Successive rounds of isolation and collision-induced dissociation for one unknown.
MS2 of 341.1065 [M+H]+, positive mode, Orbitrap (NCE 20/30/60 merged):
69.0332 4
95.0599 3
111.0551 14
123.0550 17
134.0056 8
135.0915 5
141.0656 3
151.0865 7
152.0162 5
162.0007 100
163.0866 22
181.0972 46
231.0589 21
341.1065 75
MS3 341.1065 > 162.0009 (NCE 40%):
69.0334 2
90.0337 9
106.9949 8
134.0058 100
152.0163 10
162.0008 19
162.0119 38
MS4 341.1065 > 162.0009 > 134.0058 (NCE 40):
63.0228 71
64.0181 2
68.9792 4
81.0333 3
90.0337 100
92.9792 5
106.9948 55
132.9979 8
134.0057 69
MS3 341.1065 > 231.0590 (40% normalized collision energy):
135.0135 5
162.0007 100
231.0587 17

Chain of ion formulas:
C17H17N4O2S+ -(C9H13N3O)-> C8H4NOS+ -(CO)-> C7H4NS+
C17H17N4O2S+ -(C5H6N2O)-> C12H11N2OS+
1. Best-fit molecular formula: C17H16N4O2S
2. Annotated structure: Cc1ccc(=O)n(CC2CN(C(=O)c3ccc4ncsc4c3)C2)n1
3. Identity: 2-{[1-(1,3-benzothiazole-6-carbonyl)azetidin-3-yl]methyl}-6-methyl-2,3-dihydropyridazin-3-one
